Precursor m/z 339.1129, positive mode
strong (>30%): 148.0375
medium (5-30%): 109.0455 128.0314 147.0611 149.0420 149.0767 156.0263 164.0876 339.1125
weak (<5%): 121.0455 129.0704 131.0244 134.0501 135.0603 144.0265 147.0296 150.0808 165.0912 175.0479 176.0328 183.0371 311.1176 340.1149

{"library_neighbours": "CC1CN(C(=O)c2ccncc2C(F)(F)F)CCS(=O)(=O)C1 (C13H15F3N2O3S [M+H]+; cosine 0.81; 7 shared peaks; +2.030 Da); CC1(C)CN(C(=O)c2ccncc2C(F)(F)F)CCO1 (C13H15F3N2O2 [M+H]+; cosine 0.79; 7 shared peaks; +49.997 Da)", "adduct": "[M+H]+", "neutral_mass": "338.1042", "formula": "C17H14F4N2O", "fragments": "183.0371 C8H5F2N2O+; 156.0263 C7H4F2NO+; 135.0603 C9H8F+", "smiles": "C(=O)(c1ccncc1C(F)(F)F)N1CCC(c2ccc(F)cc2)C1", "instrument": "Bruker timsTOF Pro 2", "collision_energy": "40 eV", "ccs": "176.6"}
